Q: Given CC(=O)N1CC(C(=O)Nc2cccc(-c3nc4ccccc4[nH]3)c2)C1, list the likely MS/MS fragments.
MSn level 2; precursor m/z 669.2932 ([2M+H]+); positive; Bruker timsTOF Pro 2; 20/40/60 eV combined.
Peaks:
335.151;999,
264.115;232,
293.140;34,
210.103;24,
276.112;23
Ion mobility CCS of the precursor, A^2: 241.4
